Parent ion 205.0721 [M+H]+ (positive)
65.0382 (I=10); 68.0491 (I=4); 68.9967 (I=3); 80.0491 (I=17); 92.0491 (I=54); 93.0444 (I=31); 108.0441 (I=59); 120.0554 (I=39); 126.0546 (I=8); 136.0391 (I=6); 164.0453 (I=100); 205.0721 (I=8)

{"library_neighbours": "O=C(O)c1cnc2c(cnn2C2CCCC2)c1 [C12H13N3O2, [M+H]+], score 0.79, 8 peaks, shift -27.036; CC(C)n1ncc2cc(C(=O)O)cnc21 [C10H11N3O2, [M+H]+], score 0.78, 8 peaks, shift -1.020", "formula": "C9H8N4O2", "precursor_ion": "C9H9N4O2+", "fragments": "80.0491 C5H6N+", "smiles": "Cc1nn(-c2cccnc2)nc1C(=O)O", "instrument": "Orbitrap ID-X", "collision_energy": "20% (normalized)"}
